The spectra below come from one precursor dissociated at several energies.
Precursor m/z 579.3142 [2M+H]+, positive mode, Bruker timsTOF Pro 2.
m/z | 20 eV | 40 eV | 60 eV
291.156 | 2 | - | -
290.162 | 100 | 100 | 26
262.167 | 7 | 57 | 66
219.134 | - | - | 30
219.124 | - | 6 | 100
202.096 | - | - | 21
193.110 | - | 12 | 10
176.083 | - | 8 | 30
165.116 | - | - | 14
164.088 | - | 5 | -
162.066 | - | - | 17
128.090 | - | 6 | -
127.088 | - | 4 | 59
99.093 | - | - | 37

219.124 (C11H15N4O+) becomes the base peak at high energy, while 290.162 (C14H20N5O2+) holds that role at low energy.
Fragment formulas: 290.162 C14H20N5O2+; 262.167 C13H20N5O+; 219.124 C11H15N4O+; 202.096 C11H12N3O+; 193.110 C9H13N4O+; 176.083 C9H10N3O+; 162.066 C8H8N3O+; 127.088 C6H11N2O+. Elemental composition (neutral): C14H19N5O2. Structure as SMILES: Cc1c(-c2cc(CN3CCNC(=O)C3C)on2)cnn1C.
